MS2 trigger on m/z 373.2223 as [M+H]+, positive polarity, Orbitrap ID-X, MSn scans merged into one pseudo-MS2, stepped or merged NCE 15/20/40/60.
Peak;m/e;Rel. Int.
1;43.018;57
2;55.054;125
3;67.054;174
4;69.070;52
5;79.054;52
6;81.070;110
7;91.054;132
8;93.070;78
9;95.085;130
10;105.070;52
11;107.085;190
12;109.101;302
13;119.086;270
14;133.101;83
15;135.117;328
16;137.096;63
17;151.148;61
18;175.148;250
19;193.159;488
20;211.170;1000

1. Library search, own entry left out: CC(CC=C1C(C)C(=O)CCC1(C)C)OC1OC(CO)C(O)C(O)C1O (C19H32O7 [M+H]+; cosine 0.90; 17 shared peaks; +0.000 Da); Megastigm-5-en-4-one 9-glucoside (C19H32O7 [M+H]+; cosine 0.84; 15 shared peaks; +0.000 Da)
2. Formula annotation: C19H32O7
3. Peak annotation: 211.170 C13H23O2+; 193.159 C13H21O+; 175.148 C13H19+; 135.117 C10H15+; 119.086 C9H11+; 109.101 C8H13+; 107.085 C8H11+; 67.054 C5H7+
4. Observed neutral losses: C6H10O5 (an anhydrohexose) to 211.170; C6H12O6 (a hexose) to 193.159
5. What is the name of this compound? 3,5,5-Trimethyl-4-[3-(beta-D-glucopyranosyloxy)butyl]-2-cyclohexene-1-one
6. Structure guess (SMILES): CC1=CC(=O)CC(C)(C)C1CCC(C)OC1OC(CO)C(O)C(O)C1O
7. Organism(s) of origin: Epimedium sagittatum, Epimedium grandiflorum
